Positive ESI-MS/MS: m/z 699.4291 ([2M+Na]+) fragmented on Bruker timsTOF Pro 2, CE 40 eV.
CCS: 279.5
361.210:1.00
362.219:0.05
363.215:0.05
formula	C18H30N2O4
precursor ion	C36H60N4NaO8+
fragments	361.210 C18H30N2NaO4+
